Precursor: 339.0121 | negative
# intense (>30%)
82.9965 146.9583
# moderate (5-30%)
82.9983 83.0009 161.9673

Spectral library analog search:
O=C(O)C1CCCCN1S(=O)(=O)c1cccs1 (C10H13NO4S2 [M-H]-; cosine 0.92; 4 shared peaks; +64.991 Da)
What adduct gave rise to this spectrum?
[M-H]-
Deduce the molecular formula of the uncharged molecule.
C13H12N2O5S2
Fragment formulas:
161.9673 C4H4NO2S2-; 146.9583 C4H3O2S2-; 82.9965 C4H3S-
Structural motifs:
carboxylic acid; amide; aniline nitrogen; sulfonamide; benzene ring; thiophene
Assigned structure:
Cc1cccc(C(N)=O)c1NS(=O)(=O)c1csc(C(=O)O)c1
Instrument:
Bruker timsTOF Pro 2
CE:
40 eV
CCS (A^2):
164.7
